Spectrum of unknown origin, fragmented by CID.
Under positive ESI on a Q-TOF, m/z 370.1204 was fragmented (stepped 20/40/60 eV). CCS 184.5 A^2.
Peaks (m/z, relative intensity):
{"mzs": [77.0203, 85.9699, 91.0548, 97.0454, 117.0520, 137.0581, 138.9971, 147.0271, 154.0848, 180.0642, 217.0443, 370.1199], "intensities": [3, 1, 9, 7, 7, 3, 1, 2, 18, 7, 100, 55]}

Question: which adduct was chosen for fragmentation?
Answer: [M+H]+
Question: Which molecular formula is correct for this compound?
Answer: C17H18F3N3OS
Question: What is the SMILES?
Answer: O=C(Nc1ncc(Cc2ccccc2)s1)N1CCCC(C(F)(F)F)C1
Question: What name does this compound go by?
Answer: N-(5-benzyl-1,3-thiazol-2-yl)-3-(trifluoromethyl)piperidine-1-carboxamide
